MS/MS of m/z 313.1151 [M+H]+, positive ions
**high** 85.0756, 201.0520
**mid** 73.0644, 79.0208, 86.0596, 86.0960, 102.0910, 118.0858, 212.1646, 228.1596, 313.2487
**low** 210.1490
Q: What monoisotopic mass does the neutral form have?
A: 312.1086
Q: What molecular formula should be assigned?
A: C15H15F3N2O2
Q: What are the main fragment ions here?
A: 201.0520 C10H8F3O+, 86.0960 C5H12N+, 86.0596 C4H8NO+, 85.0756 C4H9N2+
Q: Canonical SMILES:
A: N#CCCCNC(=O)C1Cc2ccccc2OC1C(F)(F)F
Q: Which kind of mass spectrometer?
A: Orbitrap ID-X
Q: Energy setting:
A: NCE 30%
